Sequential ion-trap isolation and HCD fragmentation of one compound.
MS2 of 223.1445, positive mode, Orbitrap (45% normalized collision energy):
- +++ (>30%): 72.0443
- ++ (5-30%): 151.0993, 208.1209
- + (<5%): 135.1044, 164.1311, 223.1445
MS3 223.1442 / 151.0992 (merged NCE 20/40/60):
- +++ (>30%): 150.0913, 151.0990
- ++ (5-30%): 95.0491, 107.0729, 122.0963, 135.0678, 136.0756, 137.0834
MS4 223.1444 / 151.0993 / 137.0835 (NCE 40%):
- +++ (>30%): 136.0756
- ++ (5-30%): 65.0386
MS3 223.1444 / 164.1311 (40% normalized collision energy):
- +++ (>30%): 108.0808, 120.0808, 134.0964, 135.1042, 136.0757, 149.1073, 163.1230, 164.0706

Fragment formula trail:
C12H19N2O2+, minus C3H6NO gives C9H13NO+, minus CH2 gives C8H11NO+
C12H19N2O2+, minus C2H3O2 gives C10H16N2+
ADDUCT: [M]+
FORMULA: C12H19N2O2+
SMILES: CN(C)C(=O)Oc1cccc([N+](C)(C)C)c1
NAME: Neostigmine
